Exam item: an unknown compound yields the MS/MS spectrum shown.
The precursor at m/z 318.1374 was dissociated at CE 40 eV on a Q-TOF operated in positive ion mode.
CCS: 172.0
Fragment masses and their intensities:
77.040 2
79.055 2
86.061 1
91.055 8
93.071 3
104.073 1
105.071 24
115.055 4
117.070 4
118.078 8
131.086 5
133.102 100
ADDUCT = [M+H]+
FORMULA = C14H23NO5S
GROUPS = alcohol, sulfonamide, benzene ring
SMILES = Cc1c(C)cc(C)c(C)c1S(=O)(=O)NCC(O)(CO)CO
